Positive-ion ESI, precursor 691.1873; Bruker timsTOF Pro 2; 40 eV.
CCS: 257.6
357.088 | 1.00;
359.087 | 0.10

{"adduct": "[2M+Na]+", "formula": "C16H18N2O4S"}
